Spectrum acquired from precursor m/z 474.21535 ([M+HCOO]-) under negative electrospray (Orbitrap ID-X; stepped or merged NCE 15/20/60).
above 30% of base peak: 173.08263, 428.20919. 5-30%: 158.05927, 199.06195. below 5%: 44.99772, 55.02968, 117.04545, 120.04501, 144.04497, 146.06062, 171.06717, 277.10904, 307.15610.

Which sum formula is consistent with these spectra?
C25H27N5O2
Annotate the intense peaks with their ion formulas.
428.20919 C25H26N5O2-, 199.06195 C10H7N4O-, 173.08263 C9H9N4-
List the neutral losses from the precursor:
CH2O2 (formic acid from the adduct) to 428.20919
Contained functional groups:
amide, benzene ring, pyrrolidine
Structure, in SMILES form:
Cn1cnnc1-c1cccc(NC(=O)C2CC3CCCCC3N2C(=O)c2ccccc2)c1
